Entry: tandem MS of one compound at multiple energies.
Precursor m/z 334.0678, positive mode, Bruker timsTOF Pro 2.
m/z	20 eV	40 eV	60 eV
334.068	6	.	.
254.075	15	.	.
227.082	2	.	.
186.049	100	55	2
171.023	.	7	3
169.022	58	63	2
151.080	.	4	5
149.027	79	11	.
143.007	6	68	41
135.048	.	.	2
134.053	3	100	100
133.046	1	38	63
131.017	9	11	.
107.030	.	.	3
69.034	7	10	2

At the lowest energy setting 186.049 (C9H10ClFN+) is the base peak; at the highest, 134.053 (C9H7F+) is.
What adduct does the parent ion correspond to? [M+H]+. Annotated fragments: 254.075 C13H14ClFNO+; 186.049 C9H10ClFN+; 169.022 C9H7ClF+; 149.027 C5H9O3S+; 143.007 C7H5ClF+; 134.053 C9H7F+; 133.046 C9H6F+. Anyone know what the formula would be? C14H17ClFNO3S. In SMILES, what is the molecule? CC(CS(C)(=O)=O)C(=O)NC1CC1c1ccc(Cl)c(F)c1.
